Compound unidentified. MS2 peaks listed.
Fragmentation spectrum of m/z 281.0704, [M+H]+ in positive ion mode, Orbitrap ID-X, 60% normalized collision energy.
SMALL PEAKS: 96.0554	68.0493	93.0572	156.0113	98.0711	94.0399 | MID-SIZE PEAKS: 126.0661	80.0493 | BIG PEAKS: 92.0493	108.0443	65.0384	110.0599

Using [M+H]+, the arithmetic 281.0704 - 1.0073 gives 280.0631 Da for M.
Mass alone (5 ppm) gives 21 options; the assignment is C11H12N4O3S, error +0.4 ppm, RDBE 8.
Here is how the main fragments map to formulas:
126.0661 C5H8N3O+, loss of C6H5NO2S
96.0554 C4H6N3+, loss of C7H7NO3S
92.0493 C6H6N+, loss of C5H7N3O3S
Structural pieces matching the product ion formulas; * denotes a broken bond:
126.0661 *Nc1nccnc1OC
96.0554 *Nc1nccnc1*
92.0493 *c1ccc(N)cc1
We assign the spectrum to Sulfalene, formula C11H12N4O3S, SMILES COc1nccnc1NS(=O)(=O)c1ccc(N)cc1.
Chemical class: Benzenoids > Benzene and substituted derivatives > Benzenesulfonamides
